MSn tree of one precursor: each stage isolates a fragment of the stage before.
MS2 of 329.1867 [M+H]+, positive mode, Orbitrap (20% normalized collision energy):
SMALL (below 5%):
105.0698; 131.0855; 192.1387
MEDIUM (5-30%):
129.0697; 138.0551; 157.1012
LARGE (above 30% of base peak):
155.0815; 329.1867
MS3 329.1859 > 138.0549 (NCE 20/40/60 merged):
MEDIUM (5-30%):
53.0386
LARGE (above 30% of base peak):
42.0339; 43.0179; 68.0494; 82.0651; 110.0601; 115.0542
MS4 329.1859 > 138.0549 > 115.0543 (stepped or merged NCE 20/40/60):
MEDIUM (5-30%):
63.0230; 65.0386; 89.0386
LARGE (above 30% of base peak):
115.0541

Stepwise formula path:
C19H25N2O3+ -(C12H17NO)-> C7H8NO2+
1. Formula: C19H24N2O3
2. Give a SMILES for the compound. Cc1noc(C)c1CC(=O)NCC1(c2ccccc2)CCOCC1
